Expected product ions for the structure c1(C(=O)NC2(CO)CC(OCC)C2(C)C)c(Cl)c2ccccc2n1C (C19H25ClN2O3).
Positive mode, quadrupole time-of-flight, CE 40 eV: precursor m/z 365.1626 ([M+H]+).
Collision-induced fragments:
mz         height (%)
=====================
111.081    2
123.001    11
164.027    19
192.022    100
Ion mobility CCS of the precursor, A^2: 183.8
